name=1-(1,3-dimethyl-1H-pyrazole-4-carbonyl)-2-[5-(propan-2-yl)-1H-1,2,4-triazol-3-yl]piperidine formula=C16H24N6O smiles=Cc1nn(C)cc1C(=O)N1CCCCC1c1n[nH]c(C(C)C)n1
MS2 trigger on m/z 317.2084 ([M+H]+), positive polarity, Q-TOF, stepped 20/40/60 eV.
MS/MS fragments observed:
# DOMINANT (above 30% of base peak)
123.056
# INTERMEDIATE (5-30%)
221.140 317.209
